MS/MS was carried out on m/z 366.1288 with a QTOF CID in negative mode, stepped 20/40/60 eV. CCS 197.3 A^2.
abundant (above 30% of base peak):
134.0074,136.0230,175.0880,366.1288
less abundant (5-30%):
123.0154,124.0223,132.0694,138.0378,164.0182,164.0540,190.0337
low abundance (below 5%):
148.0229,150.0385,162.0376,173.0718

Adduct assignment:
[M-H]-
Monoisotopic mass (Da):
367.1354
Molecular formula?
C20H21N3O2S
Best-matching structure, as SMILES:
C1CN(C(C)=O)c2ccc(NC(=O)CN3CCSc4ccccc43)cc21
Name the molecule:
N-(1-acetyl-2,3-dihydro-1H-indol-5-yl)-2-(3,4-dihydro-2H-1,4-benzothiazin-4-yl)acetamide
